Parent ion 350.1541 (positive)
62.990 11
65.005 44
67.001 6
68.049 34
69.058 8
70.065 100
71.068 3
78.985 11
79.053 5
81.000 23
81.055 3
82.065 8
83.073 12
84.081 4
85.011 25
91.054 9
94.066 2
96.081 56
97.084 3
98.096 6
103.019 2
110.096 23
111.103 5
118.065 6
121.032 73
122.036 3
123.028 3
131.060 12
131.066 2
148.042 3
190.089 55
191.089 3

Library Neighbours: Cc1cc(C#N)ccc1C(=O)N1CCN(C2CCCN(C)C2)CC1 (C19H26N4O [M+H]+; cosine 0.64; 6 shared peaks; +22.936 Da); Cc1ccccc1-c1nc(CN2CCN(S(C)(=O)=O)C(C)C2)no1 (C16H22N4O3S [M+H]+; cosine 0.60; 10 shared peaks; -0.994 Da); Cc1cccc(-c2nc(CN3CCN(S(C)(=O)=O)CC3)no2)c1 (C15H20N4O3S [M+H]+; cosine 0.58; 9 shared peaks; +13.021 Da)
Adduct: [M+H]+
Formula: C17H23N3O3S
Fragments: 190.089 C8H16NO2S+, 121.032 C4H9O2S+, 110.096 C7H12N+, 96.081 C6H10N+, 81.000 CH5O2S+, 70.065 C4H8N+, 68.049 C4H6N+, 65.005 CH5OS+
Smiles: Cc1ccc(-c2noc(CN(C(C)CS(C)(=O)=O)C3CC3)n2)cc1
Name: N-(1-methanesulfonylpropan-2-yl)-N-{[3-(4-methylphenyl)-1,2,4-oxadiazol-5-yl]methyl}cyclopropanamine
Instrument: Bruker timsTOF Pro 2
Collision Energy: 60 eV
Ccs: 180.7
